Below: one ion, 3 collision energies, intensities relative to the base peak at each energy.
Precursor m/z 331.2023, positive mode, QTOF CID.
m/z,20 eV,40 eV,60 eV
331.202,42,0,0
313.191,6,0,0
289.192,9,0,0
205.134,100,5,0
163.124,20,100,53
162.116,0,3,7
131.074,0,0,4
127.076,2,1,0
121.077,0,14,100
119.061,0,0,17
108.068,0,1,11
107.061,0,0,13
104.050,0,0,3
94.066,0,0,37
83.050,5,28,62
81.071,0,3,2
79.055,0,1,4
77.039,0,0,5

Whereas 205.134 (C12H17N2O+) is the most intense fragment under gentle conditions, 121.077 (C7H9N2+) prevails under harsh ones.
Adduct: [M+H]+
Formula: C19H26N2O3
Smiles: CC(=O)N1CC(C)CN(C(=O)CC2CCOCC2)c2ccccc21
